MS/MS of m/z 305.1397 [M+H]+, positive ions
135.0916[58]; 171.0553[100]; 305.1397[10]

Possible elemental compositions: C18H16N4O (0.0 ppm), C10H17F5N4O (+0.6 ppm), C10H18ClFN8 (-0.9 ppm); 18 CHNOPSFCl formulas within 5 ppm
Q: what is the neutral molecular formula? C18H16N4O
Proposed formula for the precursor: C18H17N4O+
Substructures: amide, benzene ring, pyridine, pyrimidine
Elucidated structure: O=C(Nc1cccc2ncccc12)c1ncnc2c1CCCC2
Which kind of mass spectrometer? Orbitrap ID-X
CE: NCE 45
